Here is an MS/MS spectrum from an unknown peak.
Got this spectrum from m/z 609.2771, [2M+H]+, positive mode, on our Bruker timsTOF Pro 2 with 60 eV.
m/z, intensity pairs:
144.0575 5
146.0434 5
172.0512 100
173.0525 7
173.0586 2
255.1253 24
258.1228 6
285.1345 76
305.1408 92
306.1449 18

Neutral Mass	304.1336
Formula	C15H17FN4O2
Rdbe	9
Smiles	O=C(c1cccc(-n2cncn2)c1)N1CCCC(F)(CO)C1
